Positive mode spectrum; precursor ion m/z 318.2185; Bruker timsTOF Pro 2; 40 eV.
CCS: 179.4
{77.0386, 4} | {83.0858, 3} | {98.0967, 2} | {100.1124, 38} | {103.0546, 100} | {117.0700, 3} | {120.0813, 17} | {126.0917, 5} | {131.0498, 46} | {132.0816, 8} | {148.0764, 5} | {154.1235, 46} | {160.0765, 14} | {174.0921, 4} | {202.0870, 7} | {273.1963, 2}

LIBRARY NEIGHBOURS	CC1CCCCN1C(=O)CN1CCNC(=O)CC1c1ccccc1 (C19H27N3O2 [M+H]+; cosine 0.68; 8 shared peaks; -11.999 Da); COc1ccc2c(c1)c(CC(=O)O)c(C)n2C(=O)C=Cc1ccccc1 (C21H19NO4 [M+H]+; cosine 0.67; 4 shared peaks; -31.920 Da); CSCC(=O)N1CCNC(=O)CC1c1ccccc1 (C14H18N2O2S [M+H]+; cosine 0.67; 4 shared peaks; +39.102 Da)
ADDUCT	[M+H]+
FORMULA	C18H27N3O2
FRAGMENTS	202.0870 C12H12NO2+; 160.0765 C10H10NO+; 154.1235 C9H16NO+; 132.0816 C9H10N+; 131.0498 C9H7O+; 120.0813 C8H10N+; 103.0546 C8H7+; 100.1124 C6H14N+
GROUPS	amide, primary amine, benzene ring, piperidine
SMILES	N1(C(=O)CCNC(=O)C(C)(N)c2ccccc2)CCCC(C)C1
NAME	2-amino-N-[3-(3-methylpiperidin-1-yl)-3-oxopropyl]-2-phenylpropanamide
